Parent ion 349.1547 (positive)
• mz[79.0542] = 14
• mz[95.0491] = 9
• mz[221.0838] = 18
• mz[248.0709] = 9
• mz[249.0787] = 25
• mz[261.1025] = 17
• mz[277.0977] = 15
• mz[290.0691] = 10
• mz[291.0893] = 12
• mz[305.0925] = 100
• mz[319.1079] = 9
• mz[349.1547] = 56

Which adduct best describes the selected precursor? [M+H]+. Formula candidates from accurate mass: C21H20N2O3 (+0.1 ppm), C12H22FN6O3P (-0.2 ppm), C10H23ClF2N6O3 (-4.0 ppm); 31 CHNOPSFCl formulas within 5 ppm. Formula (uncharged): C21H20N2O3. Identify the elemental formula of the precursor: C21H21N2O3+. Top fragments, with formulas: 319.1079 C19H15N2O3+, 305.0925 C18H13N2O3+, 290.0691 C17H10N2O3+, 277.0977 C17H13N2O2+, 261.1025 C17H13N2O+, 249.0787 C16H11NO2+, 248.0709 C16H10NO2+. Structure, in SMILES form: CCN(CC)c1ccc2cc(-c3nc4cc(C)ccc4o3)c(=O)oc2c1. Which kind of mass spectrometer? Orbitrap ID-X, MSn scans merged into one pseudo-MS2. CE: NCE 20/40/60 merged.
